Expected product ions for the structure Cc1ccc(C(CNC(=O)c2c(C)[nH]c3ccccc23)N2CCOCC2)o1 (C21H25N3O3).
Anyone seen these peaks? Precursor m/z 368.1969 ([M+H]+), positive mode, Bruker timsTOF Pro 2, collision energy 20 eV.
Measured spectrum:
strong (>30%): 158.061 281.129
medium (5-30%): 124.076
